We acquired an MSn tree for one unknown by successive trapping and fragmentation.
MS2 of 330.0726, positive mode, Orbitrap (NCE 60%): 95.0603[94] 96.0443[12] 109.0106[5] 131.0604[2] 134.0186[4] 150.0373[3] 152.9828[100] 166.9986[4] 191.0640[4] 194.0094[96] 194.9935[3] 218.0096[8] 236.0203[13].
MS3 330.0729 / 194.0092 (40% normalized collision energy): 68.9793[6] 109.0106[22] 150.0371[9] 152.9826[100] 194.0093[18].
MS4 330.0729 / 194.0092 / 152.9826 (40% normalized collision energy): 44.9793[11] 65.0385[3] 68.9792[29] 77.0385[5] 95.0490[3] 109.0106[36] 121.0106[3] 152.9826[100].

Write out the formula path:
C16H16N3OS2+, minus C7H8N2O gives C9H8NS2+, minus C2H3N gives C7H5S2+
adduct: [M+H]+
formula: C16H15N3OS2
smiles: n1ccccc1NC(=O)CCc1sc(C)nc1-c1cccs1
